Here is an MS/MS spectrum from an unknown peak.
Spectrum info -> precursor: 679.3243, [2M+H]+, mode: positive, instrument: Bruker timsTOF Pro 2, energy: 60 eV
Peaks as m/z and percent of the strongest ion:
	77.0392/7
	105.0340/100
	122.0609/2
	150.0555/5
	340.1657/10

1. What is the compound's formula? C19H21N3O3
2. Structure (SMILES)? CCc1cc(C(=O)N2CCN(C(=O)c3ccccc3)CC2)cc(=O)[nH]1
3. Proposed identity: 4-(4-benzoylpiperazine-1-carbonyl)-6-ethyl-1,2-dihydropyridin-2-one
